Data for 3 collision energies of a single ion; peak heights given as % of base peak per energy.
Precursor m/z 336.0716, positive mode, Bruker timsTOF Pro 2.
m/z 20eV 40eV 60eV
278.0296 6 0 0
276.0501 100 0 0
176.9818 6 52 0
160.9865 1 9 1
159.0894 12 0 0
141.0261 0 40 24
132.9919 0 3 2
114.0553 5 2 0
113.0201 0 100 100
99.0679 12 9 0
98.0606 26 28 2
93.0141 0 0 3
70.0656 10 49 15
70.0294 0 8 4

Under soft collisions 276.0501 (C11H12F2NO3S+) leads; under hard collisions 113.0201 (C6H3F2+) leads.
adduct	[M+H]+
fragments	276.0501 C11H12F2NO3S+; 159.0894 C7H13NO3+; 113.0201 C6H3F2+; 99.0679 C5H9NO+; 98.0606 C5H8NO+; 70.0656 C4H8N+
formula	C13H15F2NO5S
smiles	O=S(=O)(c1ccc(F)c(F)c1)N1CC(C)OC(C(=O)OC)C1
